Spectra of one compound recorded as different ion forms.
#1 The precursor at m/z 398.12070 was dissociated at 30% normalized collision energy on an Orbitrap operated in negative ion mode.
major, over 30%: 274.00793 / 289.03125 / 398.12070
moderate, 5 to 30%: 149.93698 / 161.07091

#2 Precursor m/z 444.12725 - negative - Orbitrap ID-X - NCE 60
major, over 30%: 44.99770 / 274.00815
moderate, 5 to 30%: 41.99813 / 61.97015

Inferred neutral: 399.1280 from 398.12070 as [M-H]-, 399.1290 from 444.12725 as [M+HCOO]-
Molecular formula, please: C17H25N3O4S2
Give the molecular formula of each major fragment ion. from the [M-H]- precursor, 289.03125 C10H13N2O4S2-
Any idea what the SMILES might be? CCNS(=O)(=O)c1ccc(C(=O)N=S2(=O)CCCC3(CCCN3)C2)cc1
